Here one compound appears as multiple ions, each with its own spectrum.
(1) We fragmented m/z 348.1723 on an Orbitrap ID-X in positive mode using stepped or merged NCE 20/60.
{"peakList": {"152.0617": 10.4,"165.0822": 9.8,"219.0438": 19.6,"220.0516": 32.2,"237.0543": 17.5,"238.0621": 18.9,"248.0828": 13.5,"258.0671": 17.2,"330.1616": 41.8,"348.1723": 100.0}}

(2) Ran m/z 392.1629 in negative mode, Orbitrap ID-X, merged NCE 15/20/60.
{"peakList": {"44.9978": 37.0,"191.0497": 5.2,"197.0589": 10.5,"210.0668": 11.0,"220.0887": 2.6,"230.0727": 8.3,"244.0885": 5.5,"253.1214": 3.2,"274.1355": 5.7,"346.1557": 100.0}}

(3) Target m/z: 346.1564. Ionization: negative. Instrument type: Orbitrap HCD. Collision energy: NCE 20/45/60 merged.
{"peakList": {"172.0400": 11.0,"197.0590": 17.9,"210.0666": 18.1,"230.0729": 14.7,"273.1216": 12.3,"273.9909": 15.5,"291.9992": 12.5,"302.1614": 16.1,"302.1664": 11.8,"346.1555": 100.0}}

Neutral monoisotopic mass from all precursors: 347.1650 from 348.1723 as [M+H]+; 347.1647 from 392.1629 as [M+HCOO]-; 347.1637 from 346.1564 as [M-H]-.
{"formula": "C18H22FN3O3", "fragments": "from the [M-H]- precursor, 302.1664 C17H21FN3O-, 210.0666 C12H8N3O-, 197.0590 C11H7N3O-", "class": "Organoheterocyclic compounds > Quinolines and derivatives > Quinoline carboxylic acids", "smiles": "CCn1cc(C(=O)O)c(=O)c2c(N)c(F)c(NC3CCCCC3)cc21"}
